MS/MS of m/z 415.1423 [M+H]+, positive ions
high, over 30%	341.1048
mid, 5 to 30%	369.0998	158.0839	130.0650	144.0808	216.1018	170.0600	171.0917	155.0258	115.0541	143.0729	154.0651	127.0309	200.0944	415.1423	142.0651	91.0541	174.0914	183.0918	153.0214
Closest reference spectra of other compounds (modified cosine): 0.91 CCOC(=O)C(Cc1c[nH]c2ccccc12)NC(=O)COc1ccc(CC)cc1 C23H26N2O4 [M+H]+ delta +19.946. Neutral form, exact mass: 414.1346. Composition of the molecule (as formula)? C22H23ClN2O4. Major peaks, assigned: 369.0998 C20H18ClN2O3+, 341.1048 C19H18ClN2O2+, 216.1018 C13H14NO2+, 171.0917 C11H11N2+, 170.0600 C11H8NO+, 158.0839 C10H10N2+, 144.0808 C10H10N+, 130.0650 C9H8N+. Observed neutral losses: C2H6O (ethanol) to 369.0998. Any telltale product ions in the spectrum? 130.0650 = indolylmethyl (quinolinium). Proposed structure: CCOC(=O)C(Cc1c[nH]c2ccccc12)NC(=O)COc1ccc(Cl)c(C)c1. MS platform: Orbitrap ID-X, MSn scans merged into one pseudo-MS2. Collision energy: merged NCE 15/20/40/60.
